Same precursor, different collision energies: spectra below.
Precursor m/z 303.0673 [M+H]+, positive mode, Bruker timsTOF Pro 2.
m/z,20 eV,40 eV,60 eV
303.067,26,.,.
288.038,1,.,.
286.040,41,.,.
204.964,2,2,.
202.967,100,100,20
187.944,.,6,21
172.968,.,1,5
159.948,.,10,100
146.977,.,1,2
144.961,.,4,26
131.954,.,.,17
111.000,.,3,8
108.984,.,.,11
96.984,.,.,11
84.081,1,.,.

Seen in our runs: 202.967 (C8H5Cl2O2+) tops the low-energy scan, 159.948 (C6H2Cl2O+) tops the high-energy scan.
Main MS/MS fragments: 286.040 C13H14Cl2NO2+; 202.967 C8H5Cl2O2+; 187.944 C7H2Cl2O2+; 159.948 C6H2Cl2O+; 144.961 C6H3Cl2+; 131.954 C5H2Cl2+; 108.984 C6H2Cl+. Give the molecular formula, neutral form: C13H16Cl2N2O2. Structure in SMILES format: COc1cc(Cl)c(Cl)cc1C(=O)N1CCCC(N)C1.
